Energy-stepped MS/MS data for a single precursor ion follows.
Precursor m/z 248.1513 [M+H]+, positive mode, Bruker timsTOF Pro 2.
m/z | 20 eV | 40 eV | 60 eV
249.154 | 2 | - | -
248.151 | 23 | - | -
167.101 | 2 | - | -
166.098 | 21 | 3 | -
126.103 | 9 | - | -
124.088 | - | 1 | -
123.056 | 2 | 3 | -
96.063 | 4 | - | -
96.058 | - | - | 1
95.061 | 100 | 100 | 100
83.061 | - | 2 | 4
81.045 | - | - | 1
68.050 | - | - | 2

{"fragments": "166.098 C8H12N3O+; 95.061 C5H7N2+", "formula": "C12H17N5O", "smiles": "Cc1cnn(CC(=O)N(C)Cc2nccn2C)c1", "name": "N-methyl-N-[(1-methyl-1H-imidazol-2-yl)methyl]-2-(4-methyl-1H-pyrazol-1-yl)acetamide"}
